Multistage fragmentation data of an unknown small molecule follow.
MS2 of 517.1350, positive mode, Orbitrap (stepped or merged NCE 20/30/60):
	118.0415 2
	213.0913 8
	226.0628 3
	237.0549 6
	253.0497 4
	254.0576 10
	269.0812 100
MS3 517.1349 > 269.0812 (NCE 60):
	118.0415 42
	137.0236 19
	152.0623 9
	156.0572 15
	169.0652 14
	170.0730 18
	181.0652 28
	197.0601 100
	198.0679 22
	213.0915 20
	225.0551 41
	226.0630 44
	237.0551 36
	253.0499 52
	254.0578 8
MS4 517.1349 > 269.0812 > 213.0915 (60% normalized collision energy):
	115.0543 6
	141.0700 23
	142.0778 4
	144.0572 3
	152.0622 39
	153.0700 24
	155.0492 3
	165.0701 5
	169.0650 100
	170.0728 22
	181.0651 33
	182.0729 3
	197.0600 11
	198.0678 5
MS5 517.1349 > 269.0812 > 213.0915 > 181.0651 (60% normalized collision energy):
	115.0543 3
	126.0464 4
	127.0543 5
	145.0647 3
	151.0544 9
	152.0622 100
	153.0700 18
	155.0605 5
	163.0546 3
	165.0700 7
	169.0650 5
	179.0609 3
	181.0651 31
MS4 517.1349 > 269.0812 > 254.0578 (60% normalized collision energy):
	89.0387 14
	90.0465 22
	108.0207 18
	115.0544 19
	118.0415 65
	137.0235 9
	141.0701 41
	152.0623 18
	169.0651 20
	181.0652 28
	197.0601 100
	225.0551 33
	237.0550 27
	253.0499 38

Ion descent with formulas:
C25H25O12+ -(C9H12O8)-> C16H13O4+ -(C2O2)-> C14H13O2+ -(CH4O)-> C13H9O+
C25H25O12+ -(C9H12O8)-> C16H13O4+ -(CH3)-> C15H10O4+
Adduct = [M+H]+
Formula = C25H24O12
Smiles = COc1ccc(-c2coc3cc(OC4OC(COC(=O)CC(=O)O)C(O)C(O)C4O)ccc3c2=O)cc1
Main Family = Fabaceae
